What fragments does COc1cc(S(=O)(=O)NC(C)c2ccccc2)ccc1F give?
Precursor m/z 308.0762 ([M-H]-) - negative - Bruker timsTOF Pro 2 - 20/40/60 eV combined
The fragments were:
308.077:100[C15H15FNO3S-] 278.030:17[C13H9FNO3S-] 214.067:14 189.003:39[C7H6FO3S-] 173.979:12[C6H3FO3S-] 126.013:22 125.041:27[C7H6FO-] 110.017:38[C6H3FO-]
Ion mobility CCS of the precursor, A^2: 167.7
